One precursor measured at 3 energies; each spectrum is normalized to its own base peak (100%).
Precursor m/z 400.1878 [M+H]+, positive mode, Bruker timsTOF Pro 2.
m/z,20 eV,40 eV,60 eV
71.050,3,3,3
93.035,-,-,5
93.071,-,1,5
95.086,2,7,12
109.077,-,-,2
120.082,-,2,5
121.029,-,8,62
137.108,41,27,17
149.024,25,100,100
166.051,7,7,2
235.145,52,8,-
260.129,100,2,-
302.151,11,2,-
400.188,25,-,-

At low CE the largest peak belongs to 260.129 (C15H18NO3+); by high CE, 149.024 (C8H5O3+) is largest.
Identify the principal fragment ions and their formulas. 302.151 C16H20N3O3+; 260.129 C15H18NO3+; 235.145 C13H19N2O2+; 149.024 C8H5O3+; 137.108 C8H13N2+; 121.029 C7H5O2+; 95.086 C7H11+. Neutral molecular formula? C21H25N3O5. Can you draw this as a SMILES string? O=C(O)c1cccc(C(=O)NC2(c3noc(C4CCCO4)n3)CCCCCC2)c1. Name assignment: 3-({1-[5-(oxolan-2-yl)-1,2,4-oxadiazol-3-yl]cycloheptyl}carbamoyl)benzoic acid.
